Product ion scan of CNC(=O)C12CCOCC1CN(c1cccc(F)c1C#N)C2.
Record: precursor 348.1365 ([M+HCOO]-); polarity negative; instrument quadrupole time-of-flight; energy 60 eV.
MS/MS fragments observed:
peak_list = [(97.0664, 7, "C6H9O-"), (111.0318, 6, "C5H5NO2-"), (115.0290, 6, "C7H3N2-"), (120.0247, 9, "C7H3FN-"), (135.0356, 100, "C7H4FN2-"), (135.0441, 18, "C8H7O2-"), (147.0338, 8), (188.0872, 13, "C12H11FN-"), (215.0951, 5)]
CCS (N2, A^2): 179.1
